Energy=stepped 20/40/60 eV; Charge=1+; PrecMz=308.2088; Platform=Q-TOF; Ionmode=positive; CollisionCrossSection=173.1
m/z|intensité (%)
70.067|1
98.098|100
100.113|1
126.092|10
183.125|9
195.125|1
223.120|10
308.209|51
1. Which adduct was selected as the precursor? [M+H]+
2. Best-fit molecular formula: C15H25N5O2
3. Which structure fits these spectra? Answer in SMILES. CCN(CC(=O)N1CC(OC)CC1c1nc(C)n[nH]1)C1CC1
